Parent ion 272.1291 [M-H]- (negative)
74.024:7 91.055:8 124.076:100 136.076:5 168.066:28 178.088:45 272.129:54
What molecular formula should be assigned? C16H19NO3
What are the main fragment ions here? 178.088 C10H12NO2-; 168.066 C8H10NO3-; 136.076 C8H10NO-; 124.076 C7H10NO-; 91.055 C7H7-; 74.024 C2H4NO2-
Class-specific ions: 74.024 = glycinate
Proposed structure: c1ccccc1CCN(CC(=O)O)C(=O)C1CC=CC1
Instrument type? Bruker timsTOF Pro 2
Collision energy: 20/40/60 eV combined
Collision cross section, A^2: 181.4
